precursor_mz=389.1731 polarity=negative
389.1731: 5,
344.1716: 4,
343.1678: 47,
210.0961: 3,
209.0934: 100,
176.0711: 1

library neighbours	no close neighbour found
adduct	[M+HCOO]-
candidate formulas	C20H20N6 (-0.1 ppm), C12H21F5N6 (+0.3 ppm), C19H24N2O4 (+3.7 ppm), C16H28N2O4S (-6.0 ppm), C13H29FN2O5S (-9.4 ppm); 52 CHNOPSFCl formulas within 10 ppm
formula	C19H24N2O4
fragments	343.1678 C19H23N2O4-; 209.0934 C10H13N2O3-
smiles	COc1ccc(CNC(=O)NC(CO)Cc2ccccc2)cc1OC
name	3-[(3,4-dimethoxyphenyl)methyl]-1-(1-hydroxy-3-phenylpropan-2-yl)urea
instrument	Bruker timsTOF Pro 2
collision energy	20/40/60 eV combined
ccs	198.0
